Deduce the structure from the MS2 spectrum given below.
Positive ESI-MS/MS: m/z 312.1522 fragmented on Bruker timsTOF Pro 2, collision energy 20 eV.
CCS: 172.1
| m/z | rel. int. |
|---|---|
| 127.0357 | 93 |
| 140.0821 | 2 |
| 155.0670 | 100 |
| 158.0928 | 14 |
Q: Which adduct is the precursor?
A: [M+H]+
Q: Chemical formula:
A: C15H19F2N3O2
Q: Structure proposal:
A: C(NC(CC)c1ccc(F)cc1F)c1noc(CCOC)n1
